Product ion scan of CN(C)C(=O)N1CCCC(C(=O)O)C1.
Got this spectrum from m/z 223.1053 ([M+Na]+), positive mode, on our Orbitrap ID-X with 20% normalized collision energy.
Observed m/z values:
223.105:100[C9H16N2NaO3+] 134.057:60[C6H9NNaO+] 178.047:11[C7H9NNaO3+] 177.077:3[C8H12NNaO2+] 152.068:2[C6H11NNaO2+]
